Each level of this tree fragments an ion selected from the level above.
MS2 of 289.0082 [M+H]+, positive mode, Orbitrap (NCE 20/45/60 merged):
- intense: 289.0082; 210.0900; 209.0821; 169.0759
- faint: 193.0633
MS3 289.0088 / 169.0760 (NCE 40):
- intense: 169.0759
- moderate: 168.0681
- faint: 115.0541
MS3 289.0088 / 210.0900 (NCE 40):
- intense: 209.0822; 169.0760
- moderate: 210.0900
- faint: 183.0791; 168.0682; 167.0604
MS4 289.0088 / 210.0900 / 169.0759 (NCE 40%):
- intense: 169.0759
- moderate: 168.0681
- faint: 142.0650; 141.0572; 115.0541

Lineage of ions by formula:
C12H10BrN4+, minus Br gives C12H10N4+, minus CHN2 gives C11H9N2+
formula: C12H9BrN4
np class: Alkaloids > Histidine alkaloids
smiles: Nc1nccc(-c2c[nH]c3ccc(Br)cc23)n1
name: 4-(5-bromo-1H-indol-3-yl)pyrimidin-2-amine
main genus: Aplidium
